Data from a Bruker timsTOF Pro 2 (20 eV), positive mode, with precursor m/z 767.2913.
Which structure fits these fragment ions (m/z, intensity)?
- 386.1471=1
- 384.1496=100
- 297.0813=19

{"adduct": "[2M+H]+", "formula": "C19H21N5O2S", "fragments": "297.0813 C15H13N4OS+", "smiles": "Cn1cc(-c2csc(CNc3ccc(C(=O)N4CCOCC4)cc3)n2)cn1"}
